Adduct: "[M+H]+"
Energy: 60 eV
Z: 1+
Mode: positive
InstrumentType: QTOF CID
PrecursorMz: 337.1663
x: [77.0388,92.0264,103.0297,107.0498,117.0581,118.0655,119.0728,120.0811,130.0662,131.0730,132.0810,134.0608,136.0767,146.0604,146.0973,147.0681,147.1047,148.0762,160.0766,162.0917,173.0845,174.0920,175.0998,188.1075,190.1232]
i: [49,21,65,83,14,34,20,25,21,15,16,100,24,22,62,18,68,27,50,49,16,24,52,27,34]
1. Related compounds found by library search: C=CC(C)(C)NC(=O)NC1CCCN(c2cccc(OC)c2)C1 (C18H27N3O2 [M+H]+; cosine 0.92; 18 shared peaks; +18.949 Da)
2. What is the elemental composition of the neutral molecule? C19H20N4O2
3. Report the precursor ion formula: C19H21N4O2+
4. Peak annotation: 147.1047 C10H13N+, 146.0973 C10H12N+, 134.0608 C8H8NO+, 107.0498 C7H7O+, 103.0297 C6H3N2+
5. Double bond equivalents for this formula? 12
6. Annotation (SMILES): COc1cccc(N2CCCC(NC(=O)c3ccc(C#N)cn3)C2)c1
